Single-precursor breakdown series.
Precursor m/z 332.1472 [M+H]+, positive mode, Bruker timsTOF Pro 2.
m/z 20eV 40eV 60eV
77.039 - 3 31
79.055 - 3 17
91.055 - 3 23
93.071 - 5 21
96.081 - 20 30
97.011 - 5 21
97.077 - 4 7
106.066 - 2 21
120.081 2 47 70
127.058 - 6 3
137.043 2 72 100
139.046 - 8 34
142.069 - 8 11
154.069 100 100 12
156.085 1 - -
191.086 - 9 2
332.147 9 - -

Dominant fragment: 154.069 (C8H12NS+) at low energy, 137.043 (C8H9S+) at high energy.
Question: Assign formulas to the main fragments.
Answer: 154.069 C8H12NS+; 142.069 C7H12NS+; 139.046 C7H9NS+; 137.043 C8H9S+
Question: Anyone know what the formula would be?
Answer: C14H25N3O2S2
Question: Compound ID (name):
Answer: 1-[(2-tert-butyl-1,3-thiazol-5-yl)methyl]-4-(ethanesulfonyl)piperazine
Question: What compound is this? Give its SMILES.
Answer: C(C)S(=O)(=O)N1CCN(Cc2cnc(C(C)(C)C)s2)CC1
